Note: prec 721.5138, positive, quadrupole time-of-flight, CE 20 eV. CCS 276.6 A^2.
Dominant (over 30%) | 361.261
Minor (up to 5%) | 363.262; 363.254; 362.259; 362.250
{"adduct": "[2M+H]+", "formula": "C20H32N4O2", "fragments": "361.261 C20H33N4O2+"}
